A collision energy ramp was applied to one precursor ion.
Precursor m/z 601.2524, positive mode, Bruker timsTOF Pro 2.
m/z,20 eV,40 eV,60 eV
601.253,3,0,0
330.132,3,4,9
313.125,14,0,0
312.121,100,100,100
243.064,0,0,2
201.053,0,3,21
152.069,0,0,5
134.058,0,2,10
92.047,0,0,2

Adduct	[2M+Na]+
Formula	C16H19NO4
Name	2-{1-[2-(2,3-dihydro-1-benzofuran-5-yl)acetyl]pyrrolidin-2-yl}acetic acid
Smiles	O=C(O)CC1CCCN1C(=O)Cc1ccc2c(c1)CCO2
